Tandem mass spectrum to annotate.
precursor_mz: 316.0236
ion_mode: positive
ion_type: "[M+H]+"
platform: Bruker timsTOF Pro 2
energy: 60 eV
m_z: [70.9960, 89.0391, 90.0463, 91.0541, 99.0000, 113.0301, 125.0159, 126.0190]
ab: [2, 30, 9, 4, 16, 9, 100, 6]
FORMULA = C13H14ClNO2S2
GROUPS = methoxy, benzene ring, thiazole, aryl chloride
SMILES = COc1ccc(Cl)cc1CS(=O)Cc1csc(C)n1
NAME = 4-{[(5-chloro-2-methoxyphenyl)methanesulfinyl]methyl}-2-methyl-1,3-thiazole
